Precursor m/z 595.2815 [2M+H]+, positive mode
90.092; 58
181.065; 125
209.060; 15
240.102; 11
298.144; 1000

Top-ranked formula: C18H19NO3. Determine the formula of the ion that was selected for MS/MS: C36H39N2O6+. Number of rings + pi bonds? 10. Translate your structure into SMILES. CC(CO)N(C)C(=O)Cc1cc2c(ccc3ccccc32)o1. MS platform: Bruker timsTOF Pro 2. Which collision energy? 20/40/60 eV combined. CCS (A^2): 225.7.
